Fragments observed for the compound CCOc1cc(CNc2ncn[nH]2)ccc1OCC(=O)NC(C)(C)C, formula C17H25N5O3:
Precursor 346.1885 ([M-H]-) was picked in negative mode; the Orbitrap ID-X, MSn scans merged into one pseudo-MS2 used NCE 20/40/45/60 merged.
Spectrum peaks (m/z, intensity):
MAJOR, above 30% of base peak: m/z 346.189, 83.036, 82.028, 280.072
MODERATE, 5-30%: m/z 310.120, 233.104, 208.052, 295.096
MINOR, below 5%: m/z 95.036, 252.078, 202.049, 300.147
